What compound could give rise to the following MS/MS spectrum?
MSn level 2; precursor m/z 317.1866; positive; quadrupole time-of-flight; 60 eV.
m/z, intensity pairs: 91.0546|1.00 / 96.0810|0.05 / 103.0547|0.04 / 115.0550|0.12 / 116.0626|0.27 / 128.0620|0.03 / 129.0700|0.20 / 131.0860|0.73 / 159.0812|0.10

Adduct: [M+H]+
Formula: C18H24N2O3
Groups: amide, alcohol, benzene ring, piperidine
Smiles: NC(=O)CC1(O)CCCN(C(=O)c2cccc3c2CCCC3)C1
